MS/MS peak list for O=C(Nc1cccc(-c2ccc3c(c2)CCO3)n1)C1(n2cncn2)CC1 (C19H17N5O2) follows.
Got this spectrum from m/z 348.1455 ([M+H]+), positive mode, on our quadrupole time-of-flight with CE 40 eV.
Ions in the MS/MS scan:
81.045 11
108.056 52
136.051 5
168.081 4
196.076 100
212.095 10
213.102 13
214.087 5
223.087 7
225.103 17
238.098 46
239.082 33
251.118 25
276.114 6
278.129 10
279.115 18
293.140 14
304.109 6
321.135 17
348.145 20
Collision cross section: 186.2
